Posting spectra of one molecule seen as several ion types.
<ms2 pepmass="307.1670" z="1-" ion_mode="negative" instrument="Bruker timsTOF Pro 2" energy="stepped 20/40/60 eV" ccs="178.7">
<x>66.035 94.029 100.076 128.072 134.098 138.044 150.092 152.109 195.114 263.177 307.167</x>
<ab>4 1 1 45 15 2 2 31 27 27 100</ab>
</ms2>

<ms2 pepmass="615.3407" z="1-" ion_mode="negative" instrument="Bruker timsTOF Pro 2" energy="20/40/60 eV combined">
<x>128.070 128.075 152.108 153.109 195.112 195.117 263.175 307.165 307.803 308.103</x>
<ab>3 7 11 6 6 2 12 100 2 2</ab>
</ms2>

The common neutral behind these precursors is 308.1743 from 307.1670 as [M-H]-; 308.1740 from 615.3407 as [2M-H]-.
1. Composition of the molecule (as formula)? C16H24N2O4
2. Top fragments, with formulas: from the [2M-H]- precursor, 307.165 C16H23N2O4-, 263.175 C15H23N2O2-, 152.108 C9H14NO-, 128.070 C6H10NO2-
3. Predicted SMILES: C(CC(=O)N1CC(C)C(C(=O)O)C1)c1ncc(C(C)(C)C)o1
